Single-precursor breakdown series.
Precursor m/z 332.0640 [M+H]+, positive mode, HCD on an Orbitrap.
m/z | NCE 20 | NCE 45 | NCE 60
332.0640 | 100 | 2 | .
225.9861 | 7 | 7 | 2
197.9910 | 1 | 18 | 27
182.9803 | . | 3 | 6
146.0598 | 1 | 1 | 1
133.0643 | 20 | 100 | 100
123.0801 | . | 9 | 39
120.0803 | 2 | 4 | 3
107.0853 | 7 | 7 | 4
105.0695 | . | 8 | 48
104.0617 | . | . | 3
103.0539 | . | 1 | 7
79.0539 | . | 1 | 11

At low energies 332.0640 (C17H19BrNO+) dominates the spectrum; 133.0643 (C9H9O+) does so at high energies.
Question: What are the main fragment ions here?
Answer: 197.9910 C8H9BrN+, 133.0643 C9H9O+, 105.0695 C8H9+
Question: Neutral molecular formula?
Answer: C17H18BrNO
Question: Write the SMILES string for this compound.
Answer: Cc1cc(C)cc(C(=O)Nc2c(C)cc(Br)cc2C)c1
Question: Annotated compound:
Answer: N-(4-bromo-2,6-dimethylphenyl)-3,5-dimethylbenzamide
